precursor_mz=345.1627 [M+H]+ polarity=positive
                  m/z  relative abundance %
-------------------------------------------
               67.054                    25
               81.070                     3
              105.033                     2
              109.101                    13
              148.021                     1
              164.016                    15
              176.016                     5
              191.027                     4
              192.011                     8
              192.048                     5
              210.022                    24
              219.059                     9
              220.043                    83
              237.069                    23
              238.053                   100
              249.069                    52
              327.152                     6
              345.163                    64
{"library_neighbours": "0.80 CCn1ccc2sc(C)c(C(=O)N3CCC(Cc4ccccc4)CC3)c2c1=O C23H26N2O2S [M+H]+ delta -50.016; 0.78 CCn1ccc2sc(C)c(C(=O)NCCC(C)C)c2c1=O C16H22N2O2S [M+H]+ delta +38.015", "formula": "C19H24N2O2S", "fragments": "249.069 C12H13N2O2S+, 220.043 C11H10NO2S+, 67.054 C5H7+", "name": "N-[2-(CYCLOHEX-1-EN-1-YL)ETHYL]-5-ETHYL-2-METHYL-4-OXO-4H,5H-THIENO[3,2-C]PYRIDINE-3-CARBOXAMIDE", "smiles": "CCn1ccc2sc(C)c(C(=O)NCCC3=CCCCC3)c2c1=O", "instrument": "Orbitrap ID-X", "collision_energy": "NCE 20/30/60 merged"}
